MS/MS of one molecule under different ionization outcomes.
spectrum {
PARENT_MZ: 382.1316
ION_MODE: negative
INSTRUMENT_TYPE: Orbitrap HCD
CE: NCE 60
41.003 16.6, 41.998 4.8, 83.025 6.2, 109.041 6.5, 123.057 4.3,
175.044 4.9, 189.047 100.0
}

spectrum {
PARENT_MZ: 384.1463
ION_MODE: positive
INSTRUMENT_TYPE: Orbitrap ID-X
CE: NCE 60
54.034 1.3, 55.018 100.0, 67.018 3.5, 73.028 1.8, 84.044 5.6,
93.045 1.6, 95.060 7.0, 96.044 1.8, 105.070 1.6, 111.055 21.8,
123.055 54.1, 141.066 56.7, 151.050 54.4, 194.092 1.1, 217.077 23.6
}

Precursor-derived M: 383.1389 from 382.1316 as [M-H]-, 383.1390 from 384.1463 as [M+H]+.
Formula	C19H18FN5O3
Fragments	from the [M-H]- precursor, 189.047 C10H6FN2O-; 123.057 C6H7N2O-; 109.041 C5H5N2O-; 41.998 CNO-; 41.003 C2HO-
Smiles	Cc1cc(=O)n(CC(=O)NCCn2nc(-c3ccc(F)cc3)ccc2=O)cn1
